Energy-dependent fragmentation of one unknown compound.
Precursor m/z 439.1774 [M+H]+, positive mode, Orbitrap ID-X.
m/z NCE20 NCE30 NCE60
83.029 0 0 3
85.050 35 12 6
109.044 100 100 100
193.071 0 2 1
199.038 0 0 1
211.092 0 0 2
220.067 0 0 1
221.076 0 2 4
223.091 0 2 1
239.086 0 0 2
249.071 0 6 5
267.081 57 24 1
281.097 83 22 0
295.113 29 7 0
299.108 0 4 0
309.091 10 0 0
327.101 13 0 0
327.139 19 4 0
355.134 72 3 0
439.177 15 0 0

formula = C23H23FN4O4
smiles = CCOc1cc(C2C(C(=O)OC)=C(C)Nc3ncnn32)ccc1OCc1ccccc1F
